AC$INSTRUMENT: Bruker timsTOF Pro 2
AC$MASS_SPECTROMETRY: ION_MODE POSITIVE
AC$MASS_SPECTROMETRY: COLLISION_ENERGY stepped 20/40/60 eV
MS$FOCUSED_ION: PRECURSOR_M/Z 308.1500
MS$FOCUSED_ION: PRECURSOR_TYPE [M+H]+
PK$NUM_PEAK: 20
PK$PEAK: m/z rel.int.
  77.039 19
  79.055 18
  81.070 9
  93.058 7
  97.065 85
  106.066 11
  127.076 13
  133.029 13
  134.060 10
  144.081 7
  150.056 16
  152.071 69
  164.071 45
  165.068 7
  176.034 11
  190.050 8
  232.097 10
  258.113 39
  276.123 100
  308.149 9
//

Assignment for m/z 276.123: C15H18NO4+. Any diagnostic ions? 77.039 = phenyl. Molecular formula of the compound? C16H21NO5. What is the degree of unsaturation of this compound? 7. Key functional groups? carboxylic acid; amide; methoxy; benzene ring. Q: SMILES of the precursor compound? C1(C)CC(C(=O)Nc2cc(COC)cc(C(=O)O)c2)CCO1.
